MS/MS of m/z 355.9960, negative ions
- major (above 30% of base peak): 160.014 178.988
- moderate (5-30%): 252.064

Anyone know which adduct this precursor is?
[M-H]-
Formulas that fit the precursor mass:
C8H18ClFNO5PS2 (-1.1 ppm), C10H4F5N3O6 (+3.5 ppm), C12H11ClF3NO4S (-4.7 ppm), C9H13Cl2N5O4S (-9.1 ppm); 136 CHNOPSFCl formulas within 10 ppm
Formula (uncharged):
C12H11ClF3NO4S
What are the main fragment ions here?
178.988 C7H3ClF3-
Loss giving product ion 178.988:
C5H7NO4S
Functional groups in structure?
carboxylic acid; sulfonamide; benzene ring; pyrrolidine; trifluoromethyl; aryl chloride
Compound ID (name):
(2S)-1-[2-chloro-5-(trifluoromethyl)benzenesulfonyl]pyrrolidine-2-carboxylic acid
Molecular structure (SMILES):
c1(Cl)ccc(C(F)(F)F)cc1S(=O)(=O)N1CCCC1C(=O)O
Instrument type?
Bruker timsTOF Pro 2
Collision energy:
40 eV
Collision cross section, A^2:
175.0
